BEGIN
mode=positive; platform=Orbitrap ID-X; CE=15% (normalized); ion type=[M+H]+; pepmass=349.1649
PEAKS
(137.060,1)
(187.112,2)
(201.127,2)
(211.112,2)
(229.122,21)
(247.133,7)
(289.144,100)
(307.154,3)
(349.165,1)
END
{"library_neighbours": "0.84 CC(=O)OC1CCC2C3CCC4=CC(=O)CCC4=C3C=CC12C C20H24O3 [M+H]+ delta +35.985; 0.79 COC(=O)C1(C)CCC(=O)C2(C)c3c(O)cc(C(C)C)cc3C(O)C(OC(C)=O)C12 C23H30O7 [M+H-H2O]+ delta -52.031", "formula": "C19H24O6", "fragments": "289.144 C17H21O4+, 247.133 C15H19O3+, 229.122 C15H17O2+", "groups": "ester, ketone, furan", "smiles": "CC(=O)OC1CCC(C)C2(C)C(OC(C)=O)c3c(C)coc3C(=O)C12"}
